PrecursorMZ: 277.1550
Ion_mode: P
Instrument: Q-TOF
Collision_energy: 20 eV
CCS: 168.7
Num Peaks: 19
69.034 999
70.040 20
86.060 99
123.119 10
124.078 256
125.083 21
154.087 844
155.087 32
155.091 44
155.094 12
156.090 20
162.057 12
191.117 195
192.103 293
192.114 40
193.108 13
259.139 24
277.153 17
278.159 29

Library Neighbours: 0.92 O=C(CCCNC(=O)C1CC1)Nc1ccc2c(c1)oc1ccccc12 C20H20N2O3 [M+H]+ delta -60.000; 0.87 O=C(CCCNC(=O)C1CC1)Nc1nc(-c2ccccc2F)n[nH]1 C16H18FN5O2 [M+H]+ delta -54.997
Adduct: [M+H]+
Formula: C15H20N2O3
Fragments: 192.103 C11H14NO2+; 154.087 C8H12NO2+; 69.034 C4H5O+
Groups: amide; methoxy; benzene ring
Smiles: c1ccc(NC(=O)CCCNC(=O)C2CC2)c(OC)c1
Name: 4-(cyclopropylformamido)-N-(2-methoxyphenyl)butanamide
